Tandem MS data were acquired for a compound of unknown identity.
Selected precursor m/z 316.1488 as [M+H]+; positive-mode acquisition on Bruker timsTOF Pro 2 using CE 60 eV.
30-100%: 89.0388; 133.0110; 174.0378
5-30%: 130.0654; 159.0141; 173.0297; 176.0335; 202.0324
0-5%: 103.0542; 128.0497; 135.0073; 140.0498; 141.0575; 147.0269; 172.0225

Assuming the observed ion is [M+H]+, M is 316.1488 - 1.0073 = 315.1415 Da.
10 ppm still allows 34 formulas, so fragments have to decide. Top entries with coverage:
C11H20F3N3O4 +3.0 ppm, 70%
C17H21N3OS +3.1 ppm, 97%
C10H18FN9S +8.0 ppm, 92%
C17H21N3OS was retained as the molecular formula: +3.1 ppm, RDBE 9, best fragment agreement.
What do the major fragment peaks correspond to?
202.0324 C11H8NOS+, loss of C6H14N2
174.0378 C10H8NS+, loss of C7H14N2O
173.0297 C10H7NS+, loss of C7H15N2O
159.0141 C9H5NS+, loss of C8H17N2O
130.0654 C9H8N+, loss of C8H14N2OS
89.0388 C7H5+, loss of C10H17N3OS
Structural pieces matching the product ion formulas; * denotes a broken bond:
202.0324 *C(=O)c1ccc(-c2csc(C)n2)cc1
174.0378 *c1ccc(-c2csc(C)n2)cc1
173.0297 *c1ccc(-c2csc(C)n2)cc1
159.0141 *c1ccc(-c2csc(*)n2)cc1
The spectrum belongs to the C17H21N3OS compound Cc1nc(-c2ccc(C(=O)N3CCNC(C)(C)C3)cc2)cs1.
